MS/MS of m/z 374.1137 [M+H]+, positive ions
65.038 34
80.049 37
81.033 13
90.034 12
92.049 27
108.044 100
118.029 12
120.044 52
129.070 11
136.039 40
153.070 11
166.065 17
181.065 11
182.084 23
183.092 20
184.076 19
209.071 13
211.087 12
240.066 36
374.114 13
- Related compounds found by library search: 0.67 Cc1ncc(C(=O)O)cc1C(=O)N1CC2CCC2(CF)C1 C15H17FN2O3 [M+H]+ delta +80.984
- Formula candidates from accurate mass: C21H15N3O4 (+0.4 ppm), C21H21ClFNS (-0.8 ppm), C10H17F6N3O5 (-2.2 ppm), C11H21FN3O8P (+3.7 ppm), C11H16FN9O3S (-4.5 ppm); 60 CHNOPSFCl formulas within 5 ppm
- Give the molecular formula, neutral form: C21H15N3O4
- Precursor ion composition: C21H16N3O4+
- What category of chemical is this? Azoles / Triazoles
- What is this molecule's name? Deferasirox
- Propose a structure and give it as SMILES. O=C(O)c1ccc(-n2nc(-c3ccccc3O)nc2-c2ccccc2O)cc1
- Which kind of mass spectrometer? Orbitrap ID-X
- CE: 60% (normalized)
